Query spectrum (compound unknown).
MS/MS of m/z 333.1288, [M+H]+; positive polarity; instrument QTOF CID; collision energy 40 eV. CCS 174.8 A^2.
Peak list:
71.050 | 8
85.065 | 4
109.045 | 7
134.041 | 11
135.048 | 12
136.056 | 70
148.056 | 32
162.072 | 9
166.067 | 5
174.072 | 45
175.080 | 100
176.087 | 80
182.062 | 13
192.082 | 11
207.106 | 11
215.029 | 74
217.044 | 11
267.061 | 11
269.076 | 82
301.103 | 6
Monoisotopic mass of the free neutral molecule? 332.1206. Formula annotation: C14H21FN2O4S. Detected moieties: methoxy; aniline nitrogen; sulfonamide; benzene ring; pyrrolidine; aryl fluoride. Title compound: 3-fluoro-4-[(2S,4S)-4-methoxy-2-(methoxymethyl)pyrrolidin-1-yl]-N-methylbenzene-1-sulfonamide. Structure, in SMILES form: CNS(=O)(=O)c1ccc(N2CC(OC)CC2COC)c(F)c1.
